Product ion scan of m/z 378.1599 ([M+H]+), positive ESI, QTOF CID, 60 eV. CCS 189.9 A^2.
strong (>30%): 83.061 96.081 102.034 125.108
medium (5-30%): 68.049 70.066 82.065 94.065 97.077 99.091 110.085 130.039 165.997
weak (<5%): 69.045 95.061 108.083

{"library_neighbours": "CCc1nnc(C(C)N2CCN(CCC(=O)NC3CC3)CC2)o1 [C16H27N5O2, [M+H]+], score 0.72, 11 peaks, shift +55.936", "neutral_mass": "377.1522", "formula": "C17H23N5O3S", "smiles": "CC(NS(=O)(=O)c1cccc(C#N)c1)C(=O)NCC1CN2CCN1CC2"}
